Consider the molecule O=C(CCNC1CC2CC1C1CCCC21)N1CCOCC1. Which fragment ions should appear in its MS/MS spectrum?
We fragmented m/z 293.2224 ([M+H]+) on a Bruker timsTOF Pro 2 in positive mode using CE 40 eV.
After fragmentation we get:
over 30% | 88.076 107.086 121.102 133.102 135.118 142.087 164.144
5 to 30% | 67.055 79.054 91.054 93.070 105.070 114.055 130.087 159.113 293.223
Collision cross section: 176.4
